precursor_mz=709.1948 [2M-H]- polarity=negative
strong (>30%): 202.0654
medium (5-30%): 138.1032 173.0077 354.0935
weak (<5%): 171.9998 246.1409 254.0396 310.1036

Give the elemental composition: C15H18FN3O4S
Identify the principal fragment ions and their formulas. 202.0654 C7H12N3O2S-; 173.0077 C7H6FO2S-; 138.1032 C7H12N3-
Putative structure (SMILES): Cc1c(F)cc(C(=O)O)cc1S(=O)(=O)Nc1cnn(C(C)(C)C)c1
Which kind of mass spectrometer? Bruker timsTOF Pro 2
Collision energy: 60 eV
CCS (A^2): 247.4
